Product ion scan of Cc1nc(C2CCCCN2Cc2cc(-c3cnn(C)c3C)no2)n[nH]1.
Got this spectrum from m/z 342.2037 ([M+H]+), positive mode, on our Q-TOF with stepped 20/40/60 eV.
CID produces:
96.081   39; 136.087   31; 148.087   18; 150.103   30; 179.129   100; 245.140   24; 259.155   86; 342.204   49
